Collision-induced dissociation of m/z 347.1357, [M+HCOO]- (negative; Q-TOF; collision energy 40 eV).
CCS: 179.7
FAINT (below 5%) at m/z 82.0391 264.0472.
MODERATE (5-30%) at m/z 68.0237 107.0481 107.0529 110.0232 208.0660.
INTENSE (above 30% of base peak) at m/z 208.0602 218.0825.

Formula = C15H18N4O3
Precursor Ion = C16H19N4O5-
Fragments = 218.0825 C12H12NO3-; 110.0232 C5H4NO2-; 68.0237 C2H2N3-
Rdbe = 9
Smiles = O=C(c1ccoc1C1CC1)N1CCC(O)(Cn2ccnn2)C1
